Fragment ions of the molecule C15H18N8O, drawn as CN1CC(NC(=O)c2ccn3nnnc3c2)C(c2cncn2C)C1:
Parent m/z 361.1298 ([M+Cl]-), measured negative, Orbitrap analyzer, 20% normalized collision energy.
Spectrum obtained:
91.030[0.08] C5H3N2-,
277.155[0.17],
297.147[0.06],
325.153[1.00] C15H17N8O-
